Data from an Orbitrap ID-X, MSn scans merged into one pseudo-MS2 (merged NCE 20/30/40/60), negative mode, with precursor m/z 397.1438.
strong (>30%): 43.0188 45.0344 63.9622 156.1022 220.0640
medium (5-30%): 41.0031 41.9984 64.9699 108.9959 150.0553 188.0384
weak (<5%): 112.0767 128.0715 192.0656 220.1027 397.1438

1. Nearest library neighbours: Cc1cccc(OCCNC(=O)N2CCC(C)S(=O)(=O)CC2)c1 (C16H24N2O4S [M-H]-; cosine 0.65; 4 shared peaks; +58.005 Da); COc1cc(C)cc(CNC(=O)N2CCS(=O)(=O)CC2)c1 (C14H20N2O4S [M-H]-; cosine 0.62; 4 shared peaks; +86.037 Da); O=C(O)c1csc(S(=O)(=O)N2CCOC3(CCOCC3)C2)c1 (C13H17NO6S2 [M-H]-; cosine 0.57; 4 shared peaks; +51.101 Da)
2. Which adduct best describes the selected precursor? [M-H]-
3. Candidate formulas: C18H26N2O6S (-0.2 ppm), C13H25Cl2FN8O (-0.4 ppm), C18H24ClFN4O3 (-2.6 ppm), C19H22N6O2S (-3.6 ppm); 75 CHNOPSFCl formulas within 5 ppm
4. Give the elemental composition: C18H26N2O6S
5. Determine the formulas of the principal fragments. 220.0640 C8H14NO4S-, 156.1022 C8H14NO2-, 63.9622 O2S-, 45.0344 C2H5O-, 43.0188 C2H3O-
6. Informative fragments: 41.9984 = cyanate
7. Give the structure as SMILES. CCOC(=O)C1CCN(S(=O)(=O)CCNC(=O)c2ccc(OC)cc2)CC1
